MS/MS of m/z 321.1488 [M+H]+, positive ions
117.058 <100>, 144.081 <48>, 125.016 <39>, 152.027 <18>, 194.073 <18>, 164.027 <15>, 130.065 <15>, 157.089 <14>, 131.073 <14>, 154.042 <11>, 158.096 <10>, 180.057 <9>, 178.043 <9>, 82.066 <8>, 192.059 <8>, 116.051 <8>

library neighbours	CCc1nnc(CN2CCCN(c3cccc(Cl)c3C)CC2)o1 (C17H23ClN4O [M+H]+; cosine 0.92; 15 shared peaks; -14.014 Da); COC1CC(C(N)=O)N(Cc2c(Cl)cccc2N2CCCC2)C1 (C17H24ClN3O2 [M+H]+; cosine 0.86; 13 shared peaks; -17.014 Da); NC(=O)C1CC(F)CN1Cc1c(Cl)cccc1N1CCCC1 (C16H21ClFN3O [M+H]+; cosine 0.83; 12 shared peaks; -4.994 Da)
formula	C16H21ClN4O
fragments	144.081 C10H10N+; 125.016 C7H6Cl+; 117.058 C8H7N+
diagnostic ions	125.016 = chlorobenzyl
smiles	Cc1nnc(CN2CCCN(c3cccc(Cl)c3C)CC2)o1
instrument	Bruker timsTOF Pro 2
collision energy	60 eV
ccs	172.1
